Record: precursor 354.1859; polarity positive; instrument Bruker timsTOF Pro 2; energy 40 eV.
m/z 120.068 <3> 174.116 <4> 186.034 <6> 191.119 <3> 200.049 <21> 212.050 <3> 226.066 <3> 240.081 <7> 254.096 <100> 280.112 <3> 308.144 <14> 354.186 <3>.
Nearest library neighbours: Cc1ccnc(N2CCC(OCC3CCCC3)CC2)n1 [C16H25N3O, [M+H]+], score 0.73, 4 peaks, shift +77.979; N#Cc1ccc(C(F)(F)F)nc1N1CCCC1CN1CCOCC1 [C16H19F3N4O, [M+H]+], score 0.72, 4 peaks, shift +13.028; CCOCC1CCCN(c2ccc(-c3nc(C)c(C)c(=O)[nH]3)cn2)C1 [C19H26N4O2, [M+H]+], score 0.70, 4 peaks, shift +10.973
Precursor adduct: [M+H]+
Formulas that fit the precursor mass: C14H25F6NO2 (-0.9 ppm), C17H24F5NO (+2.3 ppm), C17H27N3O3S (+3.7 ppm), C11H28N7O2PS (+6.6 ppm); 39 CHNOPSFCl formulas within 10 ppm
Deduce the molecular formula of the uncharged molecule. C17H27N3O3S
Detected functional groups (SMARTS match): sulfonamide, pyridine, piperidine
Annotation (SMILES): CCOCC1CCCN(c2ccc(S(=O)(=O)NCC3CC3)cn2)C1
Known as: N-(cyclopropylmethyl)-6-[3-(ethoxymethyl)piperidin-1-yl]pyridine-3-sulfonamide
